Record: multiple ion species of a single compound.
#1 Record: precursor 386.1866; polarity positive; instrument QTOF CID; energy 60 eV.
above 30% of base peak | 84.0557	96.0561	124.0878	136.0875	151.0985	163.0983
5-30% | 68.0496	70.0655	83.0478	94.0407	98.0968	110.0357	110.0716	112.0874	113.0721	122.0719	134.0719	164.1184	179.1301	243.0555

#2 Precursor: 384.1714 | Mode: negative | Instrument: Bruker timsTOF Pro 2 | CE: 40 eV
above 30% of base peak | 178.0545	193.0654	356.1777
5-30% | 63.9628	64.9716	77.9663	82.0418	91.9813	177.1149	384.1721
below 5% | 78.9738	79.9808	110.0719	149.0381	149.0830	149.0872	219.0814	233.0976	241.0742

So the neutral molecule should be 385.1793 from 386.1866 as [M+H]+, 385.1787 from 384.1714 as [M-H]-.
1. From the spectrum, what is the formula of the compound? C16H27N5O4S
2. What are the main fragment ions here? from the [M-H]- precursor, 356.1777 C15H26N5O3S-, 193.0654 C6H13N2O3S-, 178.0545 C6H12NO3S-, 177.1149 C9H13N4-, 64.9716 HO2S-
3. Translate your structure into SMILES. CCn1nccc1N1CCCC(NS(=O)(=O)N2CC(C)OC(C)C2)C1=O
